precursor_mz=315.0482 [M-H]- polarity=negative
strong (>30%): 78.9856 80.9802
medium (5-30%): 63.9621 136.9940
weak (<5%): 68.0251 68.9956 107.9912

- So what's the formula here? C12H16N2O4S2
- Structure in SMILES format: CS(=O)(=O)c1cc(C(=O)NCC(=O)N2CCCC2)cs1
- Instrument: Orbitrap ID-X
- Collision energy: NCE 60%
